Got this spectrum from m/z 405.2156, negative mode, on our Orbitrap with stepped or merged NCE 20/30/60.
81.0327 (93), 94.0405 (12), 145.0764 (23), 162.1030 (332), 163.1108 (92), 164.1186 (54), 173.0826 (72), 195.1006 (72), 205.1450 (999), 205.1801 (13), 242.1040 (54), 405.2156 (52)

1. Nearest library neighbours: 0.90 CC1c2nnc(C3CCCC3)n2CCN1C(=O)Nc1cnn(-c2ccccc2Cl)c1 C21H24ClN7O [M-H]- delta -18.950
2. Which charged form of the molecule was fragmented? [M-H]-
3. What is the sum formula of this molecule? C21H26N8O
4. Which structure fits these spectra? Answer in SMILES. C1(C)c2nnc(C3CCCC3)n2CCN1C(=O)Nc1ccn(Cc2ccncc2)n1
